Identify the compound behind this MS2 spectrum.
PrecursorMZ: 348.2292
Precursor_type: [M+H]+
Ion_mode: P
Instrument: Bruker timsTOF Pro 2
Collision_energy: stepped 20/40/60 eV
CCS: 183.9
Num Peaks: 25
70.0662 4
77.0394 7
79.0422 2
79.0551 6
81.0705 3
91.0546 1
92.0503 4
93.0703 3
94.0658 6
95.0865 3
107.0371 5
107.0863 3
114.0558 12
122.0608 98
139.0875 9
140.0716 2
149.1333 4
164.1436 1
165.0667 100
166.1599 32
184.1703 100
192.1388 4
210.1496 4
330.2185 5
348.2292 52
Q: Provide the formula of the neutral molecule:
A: C19H29N3O3
Q: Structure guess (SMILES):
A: O(C)c1cccc(CNC(=O)N2CCCC2C2CC(C)CCC2O)n1
